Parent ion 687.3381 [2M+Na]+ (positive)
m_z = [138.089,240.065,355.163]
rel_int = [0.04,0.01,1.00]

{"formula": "C18H24N2O4", "fragments": "355.163 C18H24N2NaO4+; 138.089 C6H13NNaO+", "smiles": "COc1cccc2cc(C(C)NC(=O)N(C)CC3CCCO3)oc12", "instrument": "Bruker timsTOF Pro 2", "collision_energy": "20/40/60 eV combined", "ccs": "253.2"}
